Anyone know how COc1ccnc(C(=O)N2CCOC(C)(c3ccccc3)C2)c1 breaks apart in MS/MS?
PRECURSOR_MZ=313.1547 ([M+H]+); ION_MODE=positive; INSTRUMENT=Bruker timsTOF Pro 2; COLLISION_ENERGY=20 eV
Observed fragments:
m/z (Th), rel. int.
108.045, 0.04
136.040, 0.03
143.086, 0.09
154.050, 0.14
160.112, 0.52
179.082, 0.51
186.091, 0.02
208.084, 0.13
242.118, 0.03
295.145, 0.18
313.155, 1.00
Collision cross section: 170.8
